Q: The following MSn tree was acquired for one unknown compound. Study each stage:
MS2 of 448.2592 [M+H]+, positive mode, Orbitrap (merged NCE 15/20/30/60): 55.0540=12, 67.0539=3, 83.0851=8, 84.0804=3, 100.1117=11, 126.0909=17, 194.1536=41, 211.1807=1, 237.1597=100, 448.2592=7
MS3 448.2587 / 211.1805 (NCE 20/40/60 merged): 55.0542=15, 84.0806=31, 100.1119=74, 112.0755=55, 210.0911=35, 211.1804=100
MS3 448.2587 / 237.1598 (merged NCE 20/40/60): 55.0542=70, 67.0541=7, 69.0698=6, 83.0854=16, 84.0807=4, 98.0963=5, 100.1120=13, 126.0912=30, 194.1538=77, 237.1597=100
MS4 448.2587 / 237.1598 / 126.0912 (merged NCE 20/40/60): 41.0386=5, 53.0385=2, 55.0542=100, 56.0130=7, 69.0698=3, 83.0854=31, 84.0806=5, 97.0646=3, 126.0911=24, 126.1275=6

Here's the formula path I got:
C27H34N3O3+, minus C15H11NO2 gives C12H23N2O+
C27H34N3O3+, minus C14H13NO gives C13H21N2O2+, minus C6H9NO gives C7H12NO+
Provide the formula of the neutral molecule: C27H33N3O3. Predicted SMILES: c1c(NC(=O)N2CCC(C(=O)N3CCC(C)CC3)CC2)cccc1-c1ccc2c(c1)CCO2.
